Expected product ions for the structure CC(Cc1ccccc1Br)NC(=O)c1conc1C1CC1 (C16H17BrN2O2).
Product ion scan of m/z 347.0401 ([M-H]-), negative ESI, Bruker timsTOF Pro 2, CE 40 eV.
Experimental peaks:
strong (>30%): 78.9195 [Br-]
medium (5-30%): 168.9663 [C7H6Br-] 167.0864
weak (<5%): 304.0289 203.0245 305.0320 [C14H14BrN2O-]
Ion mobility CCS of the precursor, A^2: 172.9
